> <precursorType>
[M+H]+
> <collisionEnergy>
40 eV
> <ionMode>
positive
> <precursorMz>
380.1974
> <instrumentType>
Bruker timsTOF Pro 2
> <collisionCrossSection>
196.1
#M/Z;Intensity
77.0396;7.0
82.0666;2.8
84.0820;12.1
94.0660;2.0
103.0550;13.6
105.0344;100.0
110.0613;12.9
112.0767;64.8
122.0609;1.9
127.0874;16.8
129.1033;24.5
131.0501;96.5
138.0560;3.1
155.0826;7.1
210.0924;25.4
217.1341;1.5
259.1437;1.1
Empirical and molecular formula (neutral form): C22H25N3O3
Propose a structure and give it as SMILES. NC(=O)C1CCN(C(=O)CC(NC(=O)c2ccccc2)c2ccccc2)CC1
